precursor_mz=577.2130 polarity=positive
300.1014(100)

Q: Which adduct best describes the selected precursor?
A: [2M+Na]+
Q: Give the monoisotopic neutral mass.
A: 277.1114
Q: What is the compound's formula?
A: C15H16FNO3
Q: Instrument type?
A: Bruker timsTOF Pro 2
Q: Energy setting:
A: 20 eV
Q: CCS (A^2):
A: 223.3
